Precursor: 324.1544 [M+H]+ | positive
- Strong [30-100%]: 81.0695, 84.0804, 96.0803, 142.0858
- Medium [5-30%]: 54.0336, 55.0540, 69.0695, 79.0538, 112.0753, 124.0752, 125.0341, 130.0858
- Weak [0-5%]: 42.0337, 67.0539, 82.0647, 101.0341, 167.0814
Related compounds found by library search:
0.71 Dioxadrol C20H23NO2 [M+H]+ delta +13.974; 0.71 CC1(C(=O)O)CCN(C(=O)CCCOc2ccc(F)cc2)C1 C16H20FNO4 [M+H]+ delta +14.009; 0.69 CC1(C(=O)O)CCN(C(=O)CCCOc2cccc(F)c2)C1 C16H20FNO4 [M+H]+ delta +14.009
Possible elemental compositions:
C13H23F2N3O2S (-2.4 ppm), C15H21N3O5 (-3.1 ppm), C14H27FNO2PS (-4.0 ppm), C15H27ClFNOS (-4.5 ppm); 15 CHNOPSFCl formulas within 5 ppm
What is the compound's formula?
C15H21N3O5
Assign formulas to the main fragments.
96.0803 C6H10N+, 84.0804 C5H10N+, 81.0695 C6H9+
Structural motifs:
carboxylic acid, amide, imide, urea, pyrrolidine
2D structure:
CC1(C(=O)O)CCN(C(=O)C2CCC3(CC2)NC(=O)NC3=O)C1
Which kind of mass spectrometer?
Orbitrap ID-X
Collision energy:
NCE 60%
